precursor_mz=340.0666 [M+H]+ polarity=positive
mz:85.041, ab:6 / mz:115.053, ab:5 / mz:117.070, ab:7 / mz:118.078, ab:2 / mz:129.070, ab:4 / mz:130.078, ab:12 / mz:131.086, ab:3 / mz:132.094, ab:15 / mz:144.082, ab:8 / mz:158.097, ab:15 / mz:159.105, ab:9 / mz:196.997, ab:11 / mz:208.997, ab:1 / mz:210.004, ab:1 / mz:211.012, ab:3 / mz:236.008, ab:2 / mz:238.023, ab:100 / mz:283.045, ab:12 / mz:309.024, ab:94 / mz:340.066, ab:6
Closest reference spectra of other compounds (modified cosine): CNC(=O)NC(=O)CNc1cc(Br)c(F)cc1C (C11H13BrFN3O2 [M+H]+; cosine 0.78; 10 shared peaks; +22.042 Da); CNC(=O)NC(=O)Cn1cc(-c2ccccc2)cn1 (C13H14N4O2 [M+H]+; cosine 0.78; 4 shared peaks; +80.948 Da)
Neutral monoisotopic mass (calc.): 339.0582
Top-ranked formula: C14H18BrN3O2
Identify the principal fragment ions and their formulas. 309.024 C13H14BrN2O2+, 238.023 C11H13BrN+, 158.097 C11H12N+
Structure, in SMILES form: C1c2cc(Br)c(C)cc2CCN1CC(=O)NC(=O)NC
Identify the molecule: 1-[2-(7-bromo-6-methyl-1,2,3,4-tetrahydroisoquinolin-2-yl)acetyl]-3-methylurea
MS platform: Bruker timsTOF Pro 2
Which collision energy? stepped 20/40/60 eV
Collision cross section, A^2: 173.6
